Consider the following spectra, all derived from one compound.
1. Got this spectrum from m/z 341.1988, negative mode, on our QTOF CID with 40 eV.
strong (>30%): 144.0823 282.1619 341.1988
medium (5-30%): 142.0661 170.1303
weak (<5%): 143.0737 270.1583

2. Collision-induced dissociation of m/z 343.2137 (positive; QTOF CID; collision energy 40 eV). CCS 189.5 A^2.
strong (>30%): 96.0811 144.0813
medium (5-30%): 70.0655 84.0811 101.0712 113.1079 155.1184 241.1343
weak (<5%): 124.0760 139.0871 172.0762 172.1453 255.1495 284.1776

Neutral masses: 342.2061 from 341.1988 as [M-H]-; 342.2064 from 343.2137 as [M+H]+.
Formula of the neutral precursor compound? C19H26N4O2. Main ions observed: from the [M+H]+ precursor, 155.1184 C8H15N2O+; 144.0813 C10H10N+; 101.0712 C4H9N2O+; 96.0811 C6H10N+; 70.0655 C4H8N+. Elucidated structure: CNC(=O)CN1CCC(NC(=O)Cc2c[nH]c3cc(C)ccc23)CC1.
